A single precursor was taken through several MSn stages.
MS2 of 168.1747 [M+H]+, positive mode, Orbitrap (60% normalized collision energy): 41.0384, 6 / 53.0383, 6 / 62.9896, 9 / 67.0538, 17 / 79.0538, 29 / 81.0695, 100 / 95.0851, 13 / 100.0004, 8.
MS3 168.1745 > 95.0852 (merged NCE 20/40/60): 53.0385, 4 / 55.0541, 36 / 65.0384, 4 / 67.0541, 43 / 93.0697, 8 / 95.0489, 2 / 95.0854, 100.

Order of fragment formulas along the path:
C11H22N+ -(C4H11N)-> C7H11+
What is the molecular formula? C11H21N
Give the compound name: N,2,3,3-tetramethylbicyclo[2.2.1]heptan-2-amine
In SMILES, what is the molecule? CC1(NC)C2CCC(C2)C1(C)C
